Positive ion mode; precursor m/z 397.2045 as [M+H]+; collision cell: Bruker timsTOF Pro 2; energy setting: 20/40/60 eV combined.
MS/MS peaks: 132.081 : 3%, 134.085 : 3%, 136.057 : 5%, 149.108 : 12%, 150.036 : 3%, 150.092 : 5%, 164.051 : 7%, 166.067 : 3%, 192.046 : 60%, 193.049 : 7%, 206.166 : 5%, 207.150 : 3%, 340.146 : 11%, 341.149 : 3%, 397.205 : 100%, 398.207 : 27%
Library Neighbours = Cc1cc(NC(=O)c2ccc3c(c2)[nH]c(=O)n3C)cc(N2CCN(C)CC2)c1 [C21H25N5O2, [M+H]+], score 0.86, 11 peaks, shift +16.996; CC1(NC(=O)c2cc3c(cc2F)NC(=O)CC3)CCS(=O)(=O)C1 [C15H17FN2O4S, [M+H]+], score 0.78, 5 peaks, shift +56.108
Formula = C22H25FN4O2
Precursor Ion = C22H26FN4O2+
Fragments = 340.146 C19H19FN3O2+; 192.046 C10H7FNO2+; 166.067 C9H9FNO+; 164.051 C9H7FNO+; 136.057 C8H7FN+
Rdbe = 12
Smiles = C1CN(c2cc(C)cc(NC(=O)c3cc4c(cc3F)NC(=O)CC4)c2)CCN1C
